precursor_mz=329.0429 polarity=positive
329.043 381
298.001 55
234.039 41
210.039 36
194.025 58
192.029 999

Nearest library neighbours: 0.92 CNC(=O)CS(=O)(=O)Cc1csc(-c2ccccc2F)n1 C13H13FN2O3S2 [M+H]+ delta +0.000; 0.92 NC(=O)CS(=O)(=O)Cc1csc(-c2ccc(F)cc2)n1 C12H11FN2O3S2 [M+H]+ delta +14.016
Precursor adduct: [M+H]+
Identify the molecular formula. C13H13FN2O3S2
Annotation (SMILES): C(c1csc(-c2ccc(F)cc2)n1)S(=O)(=O)CC(=O)NC
Structure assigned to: 2-{[2-(4-fluorophenyl)-1,3-thiazol-4-yl]methanesulfonyl}-N-methylacetamide
Instrument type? Bruker timsTOF Pro 2
CE: 20 eV
Collision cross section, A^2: 168.1
